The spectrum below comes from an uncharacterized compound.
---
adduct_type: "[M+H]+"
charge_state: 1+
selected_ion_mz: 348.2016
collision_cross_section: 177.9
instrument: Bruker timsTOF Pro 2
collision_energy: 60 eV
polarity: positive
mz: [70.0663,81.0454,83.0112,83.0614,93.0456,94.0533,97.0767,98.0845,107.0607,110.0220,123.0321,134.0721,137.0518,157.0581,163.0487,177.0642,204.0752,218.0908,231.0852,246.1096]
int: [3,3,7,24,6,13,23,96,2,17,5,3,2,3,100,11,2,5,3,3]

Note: [M+H]+ assumed; M = 348.2016 - 1.0073 = 347.1943 Da.
24 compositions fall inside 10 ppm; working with C15H24F3N5O (+3.0 ppm; RDBE 5).
Formulas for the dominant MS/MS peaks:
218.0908 C9H11F3N3+, loss of C6H14N2O
177.0642 C7H8F3N2+, loss of C8H17N3O
163.0487 C6H6F3N2+, loss of C9H19N3O
98.0845 C5H10N2+, loss of C10H15F3N3O
97.0767 C5H9N2+, loss of C10H16F3N3O
83.0614 C4H7N2+, loss of C11H18F3N3O
83.0112 C2H2F3+, loss of C13H23N5O
70.0663 C4H8N+, loss of C11H17F3N4O
Explained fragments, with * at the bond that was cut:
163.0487 *Cc1ccn(CC(F)(F)F)n1
83.0614 *N1CCN(*)CC1
83.0112 *CC(F)(F)F
Our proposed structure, CCCNC(=O)CN1CCN(Cc2ccn(CC(F)(F)F)n2)CC1, matches the formula C15H24F3N5O.
